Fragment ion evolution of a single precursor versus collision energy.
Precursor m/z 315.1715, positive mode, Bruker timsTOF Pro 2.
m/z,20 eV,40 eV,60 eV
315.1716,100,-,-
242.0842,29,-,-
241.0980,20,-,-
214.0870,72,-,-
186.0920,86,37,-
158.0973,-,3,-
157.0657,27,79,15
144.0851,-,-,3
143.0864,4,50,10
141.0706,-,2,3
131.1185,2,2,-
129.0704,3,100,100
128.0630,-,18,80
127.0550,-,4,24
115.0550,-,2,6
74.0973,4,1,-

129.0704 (C10H9+) becomes the base peak at high energy, while 315.1716 (C18H23N2O3+) holds that role at low energy.
1. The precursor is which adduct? [M+H]+
2. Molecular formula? C18H22N2O3
3. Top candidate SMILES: CC(C)CNC(=O)CN1C(=O)CC2(CCc3ccccc32)C1=O
